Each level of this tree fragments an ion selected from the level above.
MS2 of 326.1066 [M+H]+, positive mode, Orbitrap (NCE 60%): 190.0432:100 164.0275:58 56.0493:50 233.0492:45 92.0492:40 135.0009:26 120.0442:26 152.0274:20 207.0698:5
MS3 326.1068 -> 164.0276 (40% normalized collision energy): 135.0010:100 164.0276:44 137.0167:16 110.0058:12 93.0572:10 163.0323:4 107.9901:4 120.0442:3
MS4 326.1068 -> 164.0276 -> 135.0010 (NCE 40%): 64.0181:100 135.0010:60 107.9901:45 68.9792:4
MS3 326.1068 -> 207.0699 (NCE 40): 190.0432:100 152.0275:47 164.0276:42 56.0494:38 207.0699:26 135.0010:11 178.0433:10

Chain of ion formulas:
C16H16N5OS+ -(C9H10N2O)-> C7H6N3S+ -(CH3N)-> C6H3N2S+
C16H16N5OS+ -(C7H5NO)-> C9H11N4S+
formula	C16H15N5OS
smiles	C(C(=O)NC1CN(c2ncnc3ccsc23)C1)c1cccnc1
